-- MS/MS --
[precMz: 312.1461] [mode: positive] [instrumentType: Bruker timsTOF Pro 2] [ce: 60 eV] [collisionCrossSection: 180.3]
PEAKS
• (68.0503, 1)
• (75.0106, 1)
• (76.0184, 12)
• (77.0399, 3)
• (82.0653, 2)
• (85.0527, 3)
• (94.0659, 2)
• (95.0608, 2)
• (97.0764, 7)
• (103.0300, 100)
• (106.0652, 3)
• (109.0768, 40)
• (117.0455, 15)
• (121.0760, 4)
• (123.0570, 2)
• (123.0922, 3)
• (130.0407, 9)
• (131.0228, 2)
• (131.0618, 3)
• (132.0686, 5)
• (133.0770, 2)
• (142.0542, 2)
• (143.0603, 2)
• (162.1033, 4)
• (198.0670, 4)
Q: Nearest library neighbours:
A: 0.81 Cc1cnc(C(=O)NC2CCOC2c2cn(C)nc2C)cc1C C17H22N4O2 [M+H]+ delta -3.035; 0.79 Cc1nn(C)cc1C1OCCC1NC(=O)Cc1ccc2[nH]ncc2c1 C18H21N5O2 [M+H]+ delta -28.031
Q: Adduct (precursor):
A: [M+H]+
Q: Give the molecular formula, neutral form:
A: C16H17N5O2
Q: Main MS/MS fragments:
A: 130.0407 C7H4N3+, 117.0455 C7H5N2+, 109.0768 C6H9N2+, 103.0300 C6H3N2+, 76.0184 C5H2N+
Q: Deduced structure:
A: C1(c2cnn(C)c2C)OCCC1NC(=O)c1ccc(C#N)cn1
Q: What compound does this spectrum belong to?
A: 5-cyano-N-[(2R,3S)-2-(1,5-dimethyl-1H-pyrazol-4-yl)oxolan-3-yl]pyridine-2-carboxamide
